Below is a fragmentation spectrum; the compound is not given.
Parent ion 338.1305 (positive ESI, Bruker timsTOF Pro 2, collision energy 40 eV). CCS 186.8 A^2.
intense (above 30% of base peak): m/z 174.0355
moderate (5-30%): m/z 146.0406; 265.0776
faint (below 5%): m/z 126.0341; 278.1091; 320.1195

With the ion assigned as [M+H]+, the free molecule has mass 338.1305 - 1.0073 = 337.1232.
61 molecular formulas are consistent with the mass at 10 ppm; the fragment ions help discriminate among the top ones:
C10H18F2N7O2P +1.4 ppm, 100%
C19H16FN3O2 +1.7 ppm, 100%
C11H15N9O4 -4.4 ppm, 100%
C12H13F2N9O +6.3 ppm, 100%
Coverage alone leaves C19H16FN3O2 and C11H15N9O4 tied. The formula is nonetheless C19H16FN3O2 (+1.7 ppm, RDBE 13).
With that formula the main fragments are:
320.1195 C19H15FN3O+, loss of water (H2O)
265.0776 C16H10FN2O+, loss of C3H7NO
174.0355 C10H5FNO+, loss of C9H12N2O
146.0406 C9H5FN+, loss of C10H12N2O2
What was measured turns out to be c1cnc2c(C(=O)Nc3ccc(N(C)C(C)=O)cc3)cc(F)cc2c1, i.e. C19H16FN3O2.
